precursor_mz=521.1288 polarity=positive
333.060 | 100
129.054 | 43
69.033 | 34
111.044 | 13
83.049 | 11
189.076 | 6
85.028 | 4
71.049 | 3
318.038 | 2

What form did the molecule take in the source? [M+H]+
What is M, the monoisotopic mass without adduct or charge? 520.1217
Q: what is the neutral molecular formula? C24H24O13
What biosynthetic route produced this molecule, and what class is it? Shikimates and Phenylpropanoids / Flavonoids
Proposed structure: COc1c(O)cc(-c2oc3cc(O)cc(O)c3c(=O)c2OC2OC(C)C(OC(C)=O)C(O)C2O)cc1O
Instrument: Orbitrap ID-X
Energy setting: 30% (normalized)
